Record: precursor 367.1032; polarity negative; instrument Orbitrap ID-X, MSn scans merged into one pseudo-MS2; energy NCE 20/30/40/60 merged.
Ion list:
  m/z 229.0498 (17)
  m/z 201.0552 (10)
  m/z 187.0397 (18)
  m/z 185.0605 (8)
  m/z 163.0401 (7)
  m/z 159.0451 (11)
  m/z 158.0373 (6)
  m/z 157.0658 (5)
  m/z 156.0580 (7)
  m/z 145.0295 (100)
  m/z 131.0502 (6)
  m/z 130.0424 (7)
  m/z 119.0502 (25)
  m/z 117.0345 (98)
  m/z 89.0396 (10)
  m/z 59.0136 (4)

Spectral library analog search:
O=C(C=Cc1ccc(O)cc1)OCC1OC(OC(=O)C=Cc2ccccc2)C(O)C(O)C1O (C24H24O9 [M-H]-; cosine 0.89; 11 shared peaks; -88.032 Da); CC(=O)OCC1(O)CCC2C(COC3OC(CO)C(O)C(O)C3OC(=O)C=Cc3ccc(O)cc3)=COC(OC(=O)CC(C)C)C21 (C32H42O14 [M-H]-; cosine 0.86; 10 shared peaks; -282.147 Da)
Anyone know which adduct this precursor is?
[M-H]-
Determine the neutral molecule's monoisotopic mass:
368.1107
Which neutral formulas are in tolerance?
C17H20O9 (-0.7 ppm), C11H21N4O8P (+2.1 ppm), C10H17FN6O8 (+3.5 ppm); 61 CHNOPSFCl formulas within 5 ppm
Anyone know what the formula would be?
C17H20O9
Identify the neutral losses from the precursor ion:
C6H12O6 (a hexose) to 187.0397
Telltale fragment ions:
163.0401 = coumarate
Please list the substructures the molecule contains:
ester; phenol; alcohol; benzene ring
Connectivity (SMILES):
CC(=O)OC1C(O)C(CO)OC(O)C1OC(=O)C=Cc1ccc(O)cc1
